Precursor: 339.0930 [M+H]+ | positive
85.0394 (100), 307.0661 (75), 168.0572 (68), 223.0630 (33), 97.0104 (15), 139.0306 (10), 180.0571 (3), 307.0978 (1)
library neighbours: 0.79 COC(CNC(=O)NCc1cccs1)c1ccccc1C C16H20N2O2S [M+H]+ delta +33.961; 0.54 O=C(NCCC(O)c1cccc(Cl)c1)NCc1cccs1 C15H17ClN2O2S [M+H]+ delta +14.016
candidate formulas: C10H18ClF3N2O5 (+0.3 ppm), C16H19ClN2O2S (+0.4 ppm), C15H19N2O3PS (+1.0 ppm), C12H17F6O2P (-3.9 ppm); 56 CHNOPSFCl formulas within 5 ppm
formula: C16H19ClN2O2S
neutral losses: CH4O (methanol) to 307.0661
rdbe: 8
smiles: COC(C)(CNC(=O)NCc1cccs1)c1cccc(Cl)c1
instrument: Orbitrap ID-X
collision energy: NCE 20
